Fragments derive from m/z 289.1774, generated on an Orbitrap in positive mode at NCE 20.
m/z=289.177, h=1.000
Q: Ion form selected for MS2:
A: [M+H]+
Q: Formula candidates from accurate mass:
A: C16H23F3O (+0.1 ppm), C14H20N6O (+0.9 ppm), C14H28N2S2 (+2.5 ppm), C11H21FN6O2 (-3.0 ppm), C12H25N4O2P (-4.8 ppm); 7 CHNOPSFCl formulas within 5 ppm
Q: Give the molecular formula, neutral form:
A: C14H20N6O
